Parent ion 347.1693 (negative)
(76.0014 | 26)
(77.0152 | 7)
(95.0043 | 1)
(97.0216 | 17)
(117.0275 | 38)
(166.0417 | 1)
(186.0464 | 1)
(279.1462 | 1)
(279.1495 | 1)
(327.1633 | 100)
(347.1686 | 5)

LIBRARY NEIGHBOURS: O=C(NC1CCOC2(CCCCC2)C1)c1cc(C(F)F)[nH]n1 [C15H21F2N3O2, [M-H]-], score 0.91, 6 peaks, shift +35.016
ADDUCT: [M-H]-
CANDIDATE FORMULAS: C18H22F2N4O (+1.2 ppm), C11H25N8O3P (-6.2 ppm), C10H23F3N6O4 (+9.4 ppm); 46 CHNOPSFCl formulas within 10 ppm
FORMULA: C18H22F2N4O
NEUTRAL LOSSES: FH (hydrogen fluoride) to 327.1633
SMILES: Cc1ccccc1CN1CCC(NC(=O)c2cc(C(F)F)[nH]n2)CC1
INSTRUMENT: Bruker timsTOF Pro 2
COLLISION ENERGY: 40 eV
CCS: 195.7
